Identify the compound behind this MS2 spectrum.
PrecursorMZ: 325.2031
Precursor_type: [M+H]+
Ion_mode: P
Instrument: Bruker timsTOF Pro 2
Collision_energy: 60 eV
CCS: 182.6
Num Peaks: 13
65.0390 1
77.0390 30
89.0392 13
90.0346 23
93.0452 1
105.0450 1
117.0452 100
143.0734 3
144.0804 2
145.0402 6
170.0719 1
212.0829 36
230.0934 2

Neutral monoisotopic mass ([M+H]+): 325.2031 - 1.0073 = 324.1958 Da
Q: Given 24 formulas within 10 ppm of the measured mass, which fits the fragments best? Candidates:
C16H25FN4O2 -1.0 ppm, 79%
C19H24N4O +2.5 ppm, 99%
C17H29N2O2P -2.6 ppm, 79%
C12H21FN10 +7.3 ppm, 79%
C19H24N4O was retained as the molecular formula: +2.5 ppm, RDBE 10, best fragment agreement.
MS2 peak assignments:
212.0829 C12H10N3O+, loss of C7H15N
77.0390 C6H5+, loss of C13H20N4O; phenyl
Record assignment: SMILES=O=C(c1nc(C2CC2)n(-c2ccccc2)n1)N1CCCCCCC1; formula=C19H24N4O
